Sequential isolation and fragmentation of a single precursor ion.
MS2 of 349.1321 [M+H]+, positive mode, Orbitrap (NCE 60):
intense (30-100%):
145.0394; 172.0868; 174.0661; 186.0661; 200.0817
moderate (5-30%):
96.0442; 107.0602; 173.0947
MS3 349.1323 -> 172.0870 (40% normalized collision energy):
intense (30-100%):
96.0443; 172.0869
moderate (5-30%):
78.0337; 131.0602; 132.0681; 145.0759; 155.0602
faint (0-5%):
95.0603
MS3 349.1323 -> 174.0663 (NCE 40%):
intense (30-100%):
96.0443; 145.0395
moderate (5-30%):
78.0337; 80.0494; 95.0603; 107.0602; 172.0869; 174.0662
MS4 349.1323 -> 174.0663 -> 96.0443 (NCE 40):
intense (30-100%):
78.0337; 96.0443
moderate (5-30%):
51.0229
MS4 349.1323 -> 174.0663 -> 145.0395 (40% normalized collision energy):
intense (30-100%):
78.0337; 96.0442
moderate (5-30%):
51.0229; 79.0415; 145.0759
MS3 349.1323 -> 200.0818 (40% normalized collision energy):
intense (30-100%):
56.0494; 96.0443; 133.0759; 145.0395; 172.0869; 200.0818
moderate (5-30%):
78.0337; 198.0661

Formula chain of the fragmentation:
C16H21N4O3S+ -(C6H11NO3S)-> C10H10N3+
C16H21N4O3S+ -(C7H13NO2S)-> C9H8N3O+ -(CH3N)-> C8H5N2O+
C16H21N4O3S+ -(C5H11NO2S)-> C11H10N3O+
formula	C16H20N4O3S
smiles	c12ccccn1c(=O)cc(N1CC(CN(C)S(=O)(=O)C3CC3)C1)n2
